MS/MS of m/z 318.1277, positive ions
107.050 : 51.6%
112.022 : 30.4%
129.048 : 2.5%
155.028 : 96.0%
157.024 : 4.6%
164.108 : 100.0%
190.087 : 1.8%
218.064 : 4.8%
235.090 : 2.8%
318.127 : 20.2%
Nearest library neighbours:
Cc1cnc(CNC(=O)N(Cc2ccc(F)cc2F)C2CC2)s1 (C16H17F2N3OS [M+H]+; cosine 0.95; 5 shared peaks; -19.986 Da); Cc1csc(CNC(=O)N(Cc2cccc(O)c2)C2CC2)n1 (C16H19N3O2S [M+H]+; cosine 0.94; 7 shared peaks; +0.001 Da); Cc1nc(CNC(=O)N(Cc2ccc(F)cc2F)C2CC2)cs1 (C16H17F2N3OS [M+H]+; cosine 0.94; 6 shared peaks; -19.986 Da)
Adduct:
[M+H]+
Enter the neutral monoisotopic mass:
317.1198
Proposed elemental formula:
C16H19N3O2S
Enter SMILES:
Cc1nc(CNC(=O)N(Cc2cccc(O)c2)C2CC2)cs1
Instrument:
Bruker timsTOF Pro 2
Collision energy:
20 eV
CCS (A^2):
172.6
